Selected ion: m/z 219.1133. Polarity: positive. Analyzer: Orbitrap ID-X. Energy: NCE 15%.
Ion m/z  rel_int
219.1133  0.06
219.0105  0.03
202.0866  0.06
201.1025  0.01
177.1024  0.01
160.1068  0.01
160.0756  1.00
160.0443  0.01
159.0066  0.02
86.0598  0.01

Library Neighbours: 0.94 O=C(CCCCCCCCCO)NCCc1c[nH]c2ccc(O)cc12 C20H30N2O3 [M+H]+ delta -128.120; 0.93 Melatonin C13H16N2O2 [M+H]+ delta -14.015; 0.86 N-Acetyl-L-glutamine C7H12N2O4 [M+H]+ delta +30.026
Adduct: [M+H]+
Neutral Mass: 218.1055
Candidate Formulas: C12H14N2O2 (+2.3 ppm), C9H15FN2O3 (-3.0 ppm)
Formula: C12H14N2O2
Fragments: 202.0866 C12H12NO2+; 160.0756 C10H10NO+
Neutral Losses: H3N (ammonia) to 202.0866
Smiles: Oc1ccc2[nH]cc(CCNC(C)=O)c2c1
Name: N-Acetyl-5-hydroxytryptamine
